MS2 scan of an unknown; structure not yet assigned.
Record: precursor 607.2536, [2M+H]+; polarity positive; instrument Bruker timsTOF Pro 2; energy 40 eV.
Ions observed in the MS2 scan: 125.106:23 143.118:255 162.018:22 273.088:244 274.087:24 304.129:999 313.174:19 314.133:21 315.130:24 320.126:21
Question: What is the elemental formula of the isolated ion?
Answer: C30H35N6O8+
Question: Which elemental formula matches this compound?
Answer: C15H17N3O4
Question: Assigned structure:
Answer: CNC(=O)C1CCCN(C(=O)c2ccc3oc(=O)[nH]c3c2)C1
Question: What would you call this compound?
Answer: N-methyl-1-(2-oxo-2,3-dihydro-1,3-benzoxazole-5-carbonyl)piperidine-3-carboxamide
